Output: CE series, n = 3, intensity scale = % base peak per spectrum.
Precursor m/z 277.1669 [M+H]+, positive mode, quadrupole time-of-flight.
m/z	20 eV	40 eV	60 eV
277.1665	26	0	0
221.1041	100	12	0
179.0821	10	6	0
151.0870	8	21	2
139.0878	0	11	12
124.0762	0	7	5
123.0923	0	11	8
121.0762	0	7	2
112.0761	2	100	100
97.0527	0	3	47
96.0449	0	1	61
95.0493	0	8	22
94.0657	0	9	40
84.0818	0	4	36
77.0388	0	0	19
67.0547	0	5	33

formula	C14H20N4O2
smiles	CC(C)c1cc(=O)n(Cc2nc(C(C)(C)C)no2)cn1
name	3-[(3-tert-butyl-1,2,4-oxadiazol-5-yl)methyl]-6-(propan-2-yl)-3,4-dihydropyrimidin-4-one
